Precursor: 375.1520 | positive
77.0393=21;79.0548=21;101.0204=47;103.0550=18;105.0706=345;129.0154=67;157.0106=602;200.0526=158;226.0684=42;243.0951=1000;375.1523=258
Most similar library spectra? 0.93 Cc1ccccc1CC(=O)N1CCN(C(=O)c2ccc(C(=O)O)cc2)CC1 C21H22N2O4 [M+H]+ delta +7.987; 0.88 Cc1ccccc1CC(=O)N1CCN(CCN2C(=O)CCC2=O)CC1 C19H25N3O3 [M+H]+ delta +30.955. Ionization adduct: [M+H]+. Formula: C20H20F2N2O3. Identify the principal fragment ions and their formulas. 243.0951 C11H13F2N2O2+, 200.0526 C9H8F2NO2+, 157.0106 C7H3F2O2+, 129.0154 C6H3F2O+, 101.0204 C5H3F2+. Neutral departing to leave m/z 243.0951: C9H8O. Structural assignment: Cc1ccc(CC(=O)N2CCN(C(=O)c3c(F)ccc(O)c3F)CC2)cc1. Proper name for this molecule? 1-[4-(2,6-difluoro-3-hydroxybenzoyl)piperazin-1-yl]-2-(4-methylphenyl)ethan-1-one. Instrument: Bruker timsTOF Pro 2. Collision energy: stepped 20/40/60 eV. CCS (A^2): 191.7.
